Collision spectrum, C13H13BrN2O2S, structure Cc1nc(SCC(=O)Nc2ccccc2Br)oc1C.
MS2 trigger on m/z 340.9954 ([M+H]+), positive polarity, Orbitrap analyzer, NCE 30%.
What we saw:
55.0540|0.029
82.0648|0.198
128.0163|0.082 C5H6NOS+
142.0320|0.587 C6H8NOS+
160.0426|0.039
170.0271|1.000 C7H8NO2S+
340.9968|0.023 C13H14BrN2O2S+
